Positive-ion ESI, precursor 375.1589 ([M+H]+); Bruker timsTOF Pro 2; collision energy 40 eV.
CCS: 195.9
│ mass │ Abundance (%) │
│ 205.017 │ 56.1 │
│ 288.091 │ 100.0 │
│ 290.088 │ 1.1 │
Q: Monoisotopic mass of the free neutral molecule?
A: 374.1510
Q: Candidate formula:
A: C19H23ClN4O2
Q: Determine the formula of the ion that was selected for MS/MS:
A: C19H24ClN4O2+
Q: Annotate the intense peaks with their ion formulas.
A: 288.091 C15H15ClN3O+; 205.017 C10H6ClN2O+
Q: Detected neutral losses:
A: C4H9NO (morpholine) to 288.091
Q: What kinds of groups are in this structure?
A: amide; tertiary amine; benzene ring; morpholine; pyrrolidine; pyrazole; aryl chloride
Q: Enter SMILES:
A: O=C(c1cnn(-c2cccc(Cl)c2)c1)N1CCCC1CN1CCOCC1
